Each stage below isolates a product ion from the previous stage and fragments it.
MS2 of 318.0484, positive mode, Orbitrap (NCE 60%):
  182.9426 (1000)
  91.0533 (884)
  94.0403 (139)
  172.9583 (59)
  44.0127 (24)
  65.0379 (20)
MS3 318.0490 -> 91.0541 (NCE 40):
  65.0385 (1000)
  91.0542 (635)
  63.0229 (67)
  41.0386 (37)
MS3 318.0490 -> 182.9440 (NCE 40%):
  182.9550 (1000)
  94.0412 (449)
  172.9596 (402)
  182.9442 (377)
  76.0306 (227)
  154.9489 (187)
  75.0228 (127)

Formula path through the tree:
C16H17BrNO+ -(C9H10BrNO)-> C7H7+
C16H17BrNO+ -(C9H13N)-> C7H4BrO+
- Precursor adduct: [M+H]+
- State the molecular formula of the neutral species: C16H16BrNO
- Please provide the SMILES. O=C(NCCCc1ccccc1)c1ccccc1Br
